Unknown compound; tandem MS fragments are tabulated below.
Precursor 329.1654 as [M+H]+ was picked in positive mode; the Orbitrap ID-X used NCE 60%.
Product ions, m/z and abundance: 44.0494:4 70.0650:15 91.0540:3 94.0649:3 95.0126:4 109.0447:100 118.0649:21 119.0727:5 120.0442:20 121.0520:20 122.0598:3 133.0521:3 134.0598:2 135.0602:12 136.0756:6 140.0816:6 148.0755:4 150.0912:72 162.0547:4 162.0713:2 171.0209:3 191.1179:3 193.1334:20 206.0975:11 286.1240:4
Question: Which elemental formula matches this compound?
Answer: C19H21FN2O2
Question: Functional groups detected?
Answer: amide, methoxy, aniline nitrogen, benzene ring, piperazine, aryl fluoride
Question: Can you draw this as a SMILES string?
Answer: c1cccc(OC)c1N1CCN(C(=O)Cc2cccc(F)c2)CC1
